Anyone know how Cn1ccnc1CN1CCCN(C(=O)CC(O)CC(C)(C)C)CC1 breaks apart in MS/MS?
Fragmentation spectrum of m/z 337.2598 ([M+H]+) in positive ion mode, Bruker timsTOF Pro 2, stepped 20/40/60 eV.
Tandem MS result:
big peaks (over 30%) at m/z 95.0605,337.2604.
mid-size peaks (5 to 30%) at m/z 112.0760,113.1078,115.1234,212.1652,237.1716,255.2071,319.2497.
small peaks (up to 5%) at m/z 70.0651,113.0733,168.1392,194.1543,195.1608.
CCS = 183.8
